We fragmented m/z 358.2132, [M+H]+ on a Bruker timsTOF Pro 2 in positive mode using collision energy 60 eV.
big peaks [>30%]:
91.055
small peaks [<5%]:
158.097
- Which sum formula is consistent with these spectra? C20H27N3O3
- Are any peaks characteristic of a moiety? 91.055 = benzyl/tropylium
- Structure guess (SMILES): O=C(N)C1CCC(C(=O)N2CCOCC3(CC3)C2)N1Cc1ccccc1
